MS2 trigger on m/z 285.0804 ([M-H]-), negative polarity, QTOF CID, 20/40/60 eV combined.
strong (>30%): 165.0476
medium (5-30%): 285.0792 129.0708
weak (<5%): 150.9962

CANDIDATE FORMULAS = C16H15ClN2O (+1.3 ppm), C11H15FN4O2S (-8.0 ppm), C11H12F6N2 (-9.8 ppm); 39 CHNOPSFCl formulas within 10 ppm
FORMULA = C16H15ClN2O
FRAGMENTS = 165.0476 C10H10Cl-, 129.0708 C10H9-
SMILES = O=C(Nc1ccncc1)C1(c2ccccc2Cl)CCC1
NAME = 1-(2-chlorophenyl)-N-(pyridin-4-yl)cyclobutane-1-carboxamide
